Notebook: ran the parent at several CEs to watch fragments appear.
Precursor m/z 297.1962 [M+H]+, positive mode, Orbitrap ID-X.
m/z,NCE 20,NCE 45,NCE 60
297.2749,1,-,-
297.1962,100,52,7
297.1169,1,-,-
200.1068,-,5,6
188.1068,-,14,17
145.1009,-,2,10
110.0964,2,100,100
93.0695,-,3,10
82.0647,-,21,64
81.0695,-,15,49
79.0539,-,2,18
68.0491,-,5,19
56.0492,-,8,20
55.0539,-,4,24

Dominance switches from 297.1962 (C19H25N2O+) to 110.0964 (C7H12N+) across the collision energy range.
Q: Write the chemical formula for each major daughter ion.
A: 188.1068 C12H14NO+, 145.1009 C11H13+, 110.0964 C7H12N+, 93.0695 C7H9+, 82.0647 C5H8N+, 81.0695 C6H9+, 79.0539 C6H7+, 68.0491 C4H6N+
Q: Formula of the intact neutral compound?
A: C19H24N2O
Q: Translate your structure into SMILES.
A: O=C1c2cccc3c2C(CCC3)CN1C1CN2CCC1CC2
Q: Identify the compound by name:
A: Palonosetron
